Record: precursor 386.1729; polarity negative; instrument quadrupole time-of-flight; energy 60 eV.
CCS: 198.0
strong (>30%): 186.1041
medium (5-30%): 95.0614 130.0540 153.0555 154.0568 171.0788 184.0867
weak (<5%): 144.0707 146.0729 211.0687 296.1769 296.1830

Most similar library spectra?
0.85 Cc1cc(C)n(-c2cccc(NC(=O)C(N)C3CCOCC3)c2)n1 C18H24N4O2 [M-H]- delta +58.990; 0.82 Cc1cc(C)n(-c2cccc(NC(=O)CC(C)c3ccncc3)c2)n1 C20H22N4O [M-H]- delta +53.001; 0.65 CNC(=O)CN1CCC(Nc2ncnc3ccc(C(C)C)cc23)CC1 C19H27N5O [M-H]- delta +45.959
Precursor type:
[M+HCOO]-
Neutral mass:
341.1739
Possible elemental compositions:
C11H25ClFN7O2 (+1.4 ppm), C19H23N3O3 (+2.2 ppm), C19H23F4N (-5.8 ppm), C15H29ClFNO4 (-6.5 ppm), C19H26ClF2N (+7.4 ppm); 41 CHNOPSFCl formulas within 10 ppm
What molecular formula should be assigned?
C19H23N3O3
Groups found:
carboxylic acid; amide; benzene ring; pyrazole
Assigned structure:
Cc1cc(C)n(-c2cccc(NC(=O)C3CCC(C(=O)O)CC3)c2)n1
